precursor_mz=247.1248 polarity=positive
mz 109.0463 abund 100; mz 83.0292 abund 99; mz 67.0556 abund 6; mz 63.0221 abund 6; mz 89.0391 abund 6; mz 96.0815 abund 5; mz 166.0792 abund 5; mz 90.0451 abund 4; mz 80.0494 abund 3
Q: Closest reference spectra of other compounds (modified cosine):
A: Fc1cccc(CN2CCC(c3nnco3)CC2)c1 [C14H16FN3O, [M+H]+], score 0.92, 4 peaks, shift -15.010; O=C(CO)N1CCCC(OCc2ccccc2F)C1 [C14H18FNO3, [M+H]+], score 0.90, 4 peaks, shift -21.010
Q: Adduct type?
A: [M+H]+
Q: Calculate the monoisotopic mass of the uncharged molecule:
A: 246.1168
Q: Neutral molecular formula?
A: C14H15FN2O
Q: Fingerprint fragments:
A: 109.0463 = fluorobenzyl
Q: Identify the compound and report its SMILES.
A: N#CC1(C(=O)NCc2ccc(F)cc2)CCCC1
Q: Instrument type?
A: Bruker timsTOF Pro 2
Q: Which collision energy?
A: 60 eV
Q: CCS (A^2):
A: 158.4
